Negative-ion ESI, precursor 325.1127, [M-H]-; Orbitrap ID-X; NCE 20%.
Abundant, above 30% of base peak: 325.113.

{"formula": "C17H18N4OS", "precursor_ion": "C17H17N4OS-"}
